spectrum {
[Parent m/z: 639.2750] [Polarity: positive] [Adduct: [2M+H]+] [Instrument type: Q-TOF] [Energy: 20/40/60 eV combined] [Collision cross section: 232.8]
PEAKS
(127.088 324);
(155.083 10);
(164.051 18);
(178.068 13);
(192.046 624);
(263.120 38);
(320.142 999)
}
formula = C16H18FN3O3
groups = amide, lactam, methoxy, benzene ring, indole, piperazine, aryl fluoride
smiles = CCN1CCN(C(=O)c2cc3c(OC)ccc(F)c3[nH]2)CC1=O
